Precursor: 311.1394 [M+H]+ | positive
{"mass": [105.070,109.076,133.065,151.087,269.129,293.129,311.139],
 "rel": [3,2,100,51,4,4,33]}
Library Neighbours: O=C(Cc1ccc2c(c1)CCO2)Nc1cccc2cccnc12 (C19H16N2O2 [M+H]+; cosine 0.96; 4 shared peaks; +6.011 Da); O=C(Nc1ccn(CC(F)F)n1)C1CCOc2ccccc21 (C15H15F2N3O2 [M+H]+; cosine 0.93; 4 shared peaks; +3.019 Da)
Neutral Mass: 310.1317
Formula: C18H18N2O3
Fragments: 293.129 C18H17N2O2+, 269.129 C16H17N2O2+, 151.087 C8H11N2O+, 133.065 C9H9O+, 105.070 C8H9+
Smiles: CC(=O)Nc1cccc(NC(=O)C2CCOc3ccccc32)c1
Name: N-(3-acetamidophenyl)-3,4-dihydro-2H-1-benzopyran-4-carboxamide
Instrument: Bruker timsTOF Pro 2
Collision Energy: 20 eV
Ccs: 173.6
